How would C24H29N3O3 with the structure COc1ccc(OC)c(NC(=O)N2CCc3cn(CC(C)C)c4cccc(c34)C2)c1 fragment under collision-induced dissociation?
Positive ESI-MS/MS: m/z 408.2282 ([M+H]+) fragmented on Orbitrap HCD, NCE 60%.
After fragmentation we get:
strong (>30%): 255.1489 200.1431 199.0862 144.0805
medium (5-30%): 229.1697 212.1433 202.1588 184.0629 181.0758 173.1072 171.0915 156.0805 154.0650 146.0961 129.0695 57.0697
